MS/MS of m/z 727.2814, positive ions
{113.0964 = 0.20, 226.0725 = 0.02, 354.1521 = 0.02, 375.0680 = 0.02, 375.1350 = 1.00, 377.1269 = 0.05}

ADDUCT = [2M+Na]+
NEUTRAL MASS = 352.1457
FORMULA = C17H24N2O4S
RDBE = 7
SMILES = C(C)(C)C1CCOC1C(=O)N1CCc2ccc(S(=O)(=O)NC)cc21
INSTRUMENT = Bruker timsTOF Pro 2
COLLISION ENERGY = 60 eV
CCS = 254.8
